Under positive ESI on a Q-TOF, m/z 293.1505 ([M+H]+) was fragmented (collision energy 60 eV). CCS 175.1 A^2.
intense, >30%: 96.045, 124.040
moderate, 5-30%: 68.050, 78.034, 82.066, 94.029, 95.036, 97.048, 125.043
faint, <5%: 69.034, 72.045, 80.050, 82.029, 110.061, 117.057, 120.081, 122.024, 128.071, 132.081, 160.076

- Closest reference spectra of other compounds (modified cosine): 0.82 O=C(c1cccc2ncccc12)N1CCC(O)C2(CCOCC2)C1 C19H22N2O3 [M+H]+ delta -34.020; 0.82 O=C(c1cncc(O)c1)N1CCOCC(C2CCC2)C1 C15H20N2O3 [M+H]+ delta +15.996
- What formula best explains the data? C15H20N2O4
- Calculated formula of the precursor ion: C15H21N2O4+
- Proposed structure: CC(C)Oc1cncc(C(=O)N2CCC(C(=O)O)CC2)c1
